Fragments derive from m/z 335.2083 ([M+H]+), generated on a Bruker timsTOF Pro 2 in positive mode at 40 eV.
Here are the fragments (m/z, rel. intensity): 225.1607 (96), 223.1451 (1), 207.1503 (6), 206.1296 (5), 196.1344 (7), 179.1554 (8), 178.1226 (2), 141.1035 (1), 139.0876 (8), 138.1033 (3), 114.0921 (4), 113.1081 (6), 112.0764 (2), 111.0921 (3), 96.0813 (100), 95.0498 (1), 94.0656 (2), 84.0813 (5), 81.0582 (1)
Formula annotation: C17H26N4O3
Give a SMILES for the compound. O=C(NC1CCCN(Cc2noc(C3CC3)n2)C1)C1(O)CCCC1
